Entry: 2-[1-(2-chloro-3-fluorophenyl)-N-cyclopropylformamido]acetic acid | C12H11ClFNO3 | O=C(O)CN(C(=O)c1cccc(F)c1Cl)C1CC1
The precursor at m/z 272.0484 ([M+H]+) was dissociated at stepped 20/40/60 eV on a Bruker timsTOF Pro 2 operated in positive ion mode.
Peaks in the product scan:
[picco 74.016 int. 0.03 / picco 108.984 int. 0.15 / picco 128.991 int. 0.43 / picco 156.987 int. 1.00]
Collision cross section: 150.5
